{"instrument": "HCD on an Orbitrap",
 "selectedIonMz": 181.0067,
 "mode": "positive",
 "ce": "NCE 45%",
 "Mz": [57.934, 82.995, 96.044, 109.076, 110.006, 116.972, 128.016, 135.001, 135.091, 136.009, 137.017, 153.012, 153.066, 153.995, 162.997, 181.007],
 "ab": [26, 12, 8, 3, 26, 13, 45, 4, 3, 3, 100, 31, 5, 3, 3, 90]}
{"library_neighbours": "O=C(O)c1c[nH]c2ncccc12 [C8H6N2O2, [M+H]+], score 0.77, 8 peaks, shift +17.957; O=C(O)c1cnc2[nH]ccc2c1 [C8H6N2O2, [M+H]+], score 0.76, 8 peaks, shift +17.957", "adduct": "[M+H]+", "formula": "C7H4N2O2S", "fragments": "153.012 C6H5N2OS+; 137.017 C6H5N2S+; 136.009 C6H4N2S+; 135.001 C6H3N2S+", "smiles": "O=C(O)c1ccnc2ncsc12"}
